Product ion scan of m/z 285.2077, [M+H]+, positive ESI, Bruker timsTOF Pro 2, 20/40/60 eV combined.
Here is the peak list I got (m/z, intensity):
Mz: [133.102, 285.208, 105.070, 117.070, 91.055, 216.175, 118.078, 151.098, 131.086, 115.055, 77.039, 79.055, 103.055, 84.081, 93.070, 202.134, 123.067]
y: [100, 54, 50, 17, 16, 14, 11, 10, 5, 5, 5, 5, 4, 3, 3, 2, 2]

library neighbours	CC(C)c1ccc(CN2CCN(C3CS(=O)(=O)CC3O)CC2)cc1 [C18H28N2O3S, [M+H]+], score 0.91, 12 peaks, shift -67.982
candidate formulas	C17H24N4 (+1.1 ppm), C16H29ClN2 (-5.3 ppm), C11H26F2N4O2 (-6.9 ppm); 6 CHNOPSFCl formulas within 10 ppm
formula	C17H24N4
fragments	216.175 C15H22N+, 151.098 C7H11N4+, 133.102 C10H13+, 131.086 C10H11+, 118.078 C9H10+, 117.070 C9H9+, 105.070 C8H9+, 91.055 C7H7+
diagnostic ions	91.055 = benzyl/tropylium, 77.039 = phenyl
smiles	CC(C)c1ccc(CN2CCCCC2c2nc[nH]n2)cc1
